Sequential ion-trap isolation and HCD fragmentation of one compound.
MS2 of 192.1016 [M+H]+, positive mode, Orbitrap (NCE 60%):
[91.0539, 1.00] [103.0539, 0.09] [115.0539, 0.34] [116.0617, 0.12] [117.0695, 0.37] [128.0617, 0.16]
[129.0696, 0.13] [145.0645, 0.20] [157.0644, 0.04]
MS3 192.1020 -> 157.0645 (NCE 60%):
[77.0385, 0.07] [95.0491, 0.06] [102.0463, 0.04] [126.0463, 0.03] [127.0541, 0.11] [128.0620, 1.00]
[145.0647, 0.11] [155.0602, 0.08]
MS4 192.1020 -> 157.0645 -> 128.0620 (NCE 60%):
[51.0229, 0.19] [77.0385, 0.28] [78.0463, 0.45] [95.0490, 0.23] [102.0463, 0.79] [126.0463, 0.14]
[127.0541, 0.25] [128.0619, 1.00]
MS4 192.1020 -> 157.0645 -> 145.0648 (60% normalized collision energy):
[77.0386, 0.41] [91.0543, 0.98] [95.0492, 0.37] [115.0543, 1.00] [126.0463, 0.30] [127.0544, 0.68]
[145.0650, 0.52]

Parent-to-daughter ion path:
C11H14NO2+ -(H5NO)-> C11H9O+ -(CHO)-> C10H8+
C11H14NO2+ -(H5NO)-> C11H9O+ -(C)-> C10H9O+
FORMULA: C11H13NO2
SMILES: c12cc(C(=O)O)ccc1CCNCC2
